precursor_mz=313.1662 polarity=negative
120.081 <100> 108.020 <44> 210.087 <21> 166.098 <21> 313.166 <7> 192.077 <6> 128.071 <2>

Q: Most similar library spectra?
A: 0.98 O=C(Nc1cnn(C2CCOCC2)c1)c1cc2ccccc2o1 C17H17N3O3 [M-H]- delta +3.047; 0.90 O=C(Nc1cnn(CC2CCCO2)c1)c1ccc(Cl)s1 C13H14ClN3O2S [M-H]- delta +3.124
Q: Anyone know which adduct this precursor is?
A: [M-H]-
Q: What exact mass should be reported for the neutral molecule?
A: 314.1743
Q: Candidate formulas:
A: C9H26N6O4S (-0.5 ppm), C14H26ClF3N2 (-0.6 ppm), C17H30OS2 (-1.1 ppm), C17H22N4O2 (-2.5 ppm); 16 CHNOPSFCl formulas within 5 ppm
Q: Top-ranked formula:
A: C17H22N4O2
Q: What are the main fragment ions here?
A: 192.077 C9H10N3O2-; 166.098 C8H12N3O-; 120.081 C8H10N-; 108.020 C4H2N3O-
Q: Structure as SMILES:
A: Cc1ccc(NC(=O)Nc2cnn(C3CCOCC3)c2)cc1C
Q: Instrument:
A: Orbitrap ID-X
Q: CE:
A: NCE 20%
